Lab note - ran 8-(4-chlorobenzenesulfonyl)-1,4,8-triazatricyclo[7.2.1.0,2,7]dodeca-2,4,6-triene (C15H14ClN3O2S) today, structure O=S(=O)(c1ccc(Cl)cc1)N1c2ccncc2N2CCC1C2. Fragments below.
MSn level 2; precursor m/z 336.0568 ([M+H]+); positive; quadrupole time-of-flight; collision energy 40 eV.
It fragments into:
132.056 999
133.064 397
161.095 161
160.088 83
336.058 61
